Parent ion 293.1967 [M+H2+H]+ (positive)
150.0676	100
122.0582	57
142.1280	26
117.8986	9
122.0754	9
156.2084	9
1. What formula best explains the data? C15H22N4O2
2. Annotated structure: C1CCN(C(=O)C2CCCc3[nH]nnc32)C1C1CCCO1
3. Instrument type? Bruker timsTOF Pro 2
4. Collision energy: 20 eV
5. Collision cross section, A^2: 171.7
